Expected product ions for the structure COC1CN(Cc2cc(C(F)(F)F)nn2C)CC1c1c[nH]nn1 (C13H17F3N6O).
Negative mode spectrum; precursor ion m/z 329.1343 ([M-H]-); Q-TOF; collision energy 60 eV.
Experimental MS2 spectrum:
104.0375 [80]; 107.0474 [1000]; 108.0552 [311] (C5H6N3-); 109.0267 [203]; 133.0508 [189] (C6H5N4-); 135.0179 [224] (C4H2F3N2-); 135.0675 [180] (C6H7N4-); 143.0418 [125] (C6H5F2N2-)
Collision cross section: 195.6
